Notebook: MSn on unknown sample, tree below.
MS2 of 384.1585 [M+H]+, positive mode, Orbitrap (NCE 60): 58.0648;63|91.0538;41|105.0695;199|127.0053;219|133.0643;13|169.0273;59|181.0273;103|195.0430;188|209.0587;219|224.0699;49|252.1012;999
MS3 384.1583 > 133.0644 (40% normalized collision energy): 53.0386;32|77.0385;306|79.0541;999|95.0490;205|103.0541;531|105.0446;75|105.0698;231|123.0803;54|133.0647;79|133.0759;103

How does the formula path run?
C20H23ClN5O+ -(C11H14ClN5)-> C9H9O+
1. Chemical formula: C20H22ClN5O
2. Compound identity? 1-(4-{6-CHLORO-[1,2,4]TRIAZOLO[4,3-A]PYRIDIN-3-YL}-1,4-DIAZEPAN-1-YL)-3-PHENYLPROPAN-1-ONE
3. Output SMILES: c1(Cl)ccc2nnc(N3CCCN(C(=O)CCc4ccccc4)CC3)n2c1
